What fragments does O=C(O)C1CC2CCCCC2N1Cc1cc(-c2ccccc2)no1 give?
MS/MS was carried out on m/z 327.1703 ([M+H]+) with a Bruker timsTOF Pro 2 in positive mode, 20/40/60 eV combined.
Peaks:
strong (>30%): 182.119 327.171
medium (5-30%): 77.040 109.102 130.066 136.113 158.061 231.077 253.171 281.166
weak (<5%): 154.124
CCS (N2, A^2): 181.6
